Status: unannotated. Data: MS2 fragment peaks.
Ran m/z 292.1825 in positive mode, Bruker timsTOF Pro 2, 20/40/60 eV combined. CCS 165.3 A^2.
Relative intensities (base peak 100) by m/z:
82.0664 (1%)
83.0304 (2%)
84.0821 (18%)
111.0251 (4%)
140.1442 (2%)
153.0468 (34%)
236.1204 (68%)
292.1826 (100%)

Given [M+H]+, one obtains M = 292.1825 - 1.0073 = 291.1752 Da.
Elemental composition C16H22FN3O (+1.8 ppm, RDBE 7), picked from 11 formulas within 10 ppm.
Going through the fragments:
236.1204 C12H15FN3O+, loss of butene (C4H8)
153.0468 C7H6FN2O+, loss of C9H17N
84.0821 C5H10N+, loss of C11H13FN2O; tetrahydropyridinium (piperidine type)
The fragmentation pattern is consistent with CC(C)(C)N1CCC(Nc2nc3cc(F)ccc3o2)CC1, formula C16H22FN3O.
